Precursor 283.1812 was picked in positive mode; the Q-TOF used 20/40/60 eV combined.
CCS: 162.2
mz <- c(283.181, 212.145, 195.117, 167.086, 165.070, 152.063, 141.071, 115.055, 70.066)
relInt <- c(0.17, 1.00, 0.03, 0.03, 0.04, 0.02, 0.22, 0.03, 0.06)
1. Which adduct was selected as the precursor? [M+H]+
2. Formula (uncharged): C18H22N2O
3. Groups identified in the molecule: amide; primary amine; benzene ring; pyrrolidine
4. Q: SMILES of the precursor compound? CC(N)C(=O)N1CCCC1Cc1ccc2ccccc2c1
5. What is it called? (2S)-2-amino-1-{2-[(naphthalen-2-yl)methyl]pyrrolidin-1-yl}propan-1-one
